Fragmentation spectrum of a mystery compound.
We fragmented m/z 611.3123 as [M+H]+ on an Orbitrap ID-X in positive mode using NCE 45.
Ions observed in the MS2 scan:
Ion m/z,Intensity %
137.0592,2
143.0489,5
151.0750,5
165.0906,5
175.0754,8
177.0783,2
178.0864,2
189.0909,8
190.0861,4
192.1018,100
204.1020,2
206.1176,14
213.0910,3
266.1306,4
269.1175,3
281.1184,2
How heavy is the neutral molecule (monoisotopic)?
610.3043
Which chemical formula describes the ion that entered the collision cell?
C37H43N2O6+
Product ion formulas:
206.1176 C12H16NO2+; 192.1018 C11H14NO2+; 189.0909 C12H13O2+; 175.0754 C11H11O2+; 151.0750 C9H11O2+
Loss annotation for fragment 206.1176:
C25H27NO4
Which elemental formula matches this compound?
C37H42N2O6
Which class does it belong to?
Organoheterocyclic compounds > Isoquinolines and derivatives > Benzylisoquinolines
Structure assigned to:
Daurisoline
Top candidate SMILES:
c1(CC2c3cc(OC)c(OC)cc3CCN2C)ccc(Oc2cc(CC3c4cc(O)c(OC)cc4CCN3C)ccc2O)cc1
